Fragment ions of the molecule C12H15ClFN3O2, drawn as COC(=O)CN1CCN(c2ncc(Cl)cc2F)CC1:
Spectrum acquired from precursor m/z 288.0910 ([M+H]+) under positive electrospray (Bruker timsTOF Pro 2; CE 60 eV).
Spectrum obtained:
129.986/999 C5H2ClFN+
173.028/326 C7H7ClFN2+
137.052/287 C7H6FN2+
147.013/233 C5H5ClFN2+
171.012/218 C7H5ClFN2+
109.980/207 C5HClN+
112.043/150 C5H5FN2+
